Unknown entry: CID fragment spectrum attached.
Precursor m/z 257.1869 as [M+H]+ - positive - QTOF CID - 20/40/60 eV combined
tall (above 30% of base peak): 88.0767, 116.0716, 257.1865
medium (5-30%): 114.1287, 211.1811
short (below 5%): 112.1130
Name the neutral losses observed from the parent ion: CH2O2 (formic acid (or H2O + CO)) to 211.1811. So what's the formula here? C13H24N2O3. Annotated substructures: carboxylic acid; amide; tertiary amine; piperidine. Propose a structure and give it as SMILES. CCC1CCCCN1C(=O)CN(C)C(C)C(=O)O. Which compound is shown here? 2-{[2-(2-ethylpiperidin-1-yl)-2-oxoethyl](methyl)amino}propanoic acid.
